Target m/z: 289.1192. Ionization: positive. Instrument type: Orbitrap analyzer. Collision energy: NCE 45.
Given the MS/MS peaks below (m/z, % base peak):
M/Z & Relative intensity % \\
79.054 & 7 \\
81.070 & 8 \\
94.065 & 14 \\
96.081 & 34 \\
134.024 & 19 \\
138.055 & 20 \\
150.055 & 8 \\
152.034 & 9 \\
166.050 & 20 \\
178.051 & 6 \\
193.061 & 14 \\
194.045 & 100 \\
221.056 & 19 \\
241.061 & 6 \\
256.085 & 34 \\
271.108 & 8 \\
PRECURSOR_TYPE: [M+H]+. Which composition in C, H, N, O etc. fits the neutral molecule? C15H16N2O4. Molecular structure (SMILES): CC=C1CC2C(=O)Nc3cc(O)c(OC)cc3C(=O)N2C1. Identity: Oxotomaymycin. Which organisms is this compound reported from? Streptomyces achromogenes.
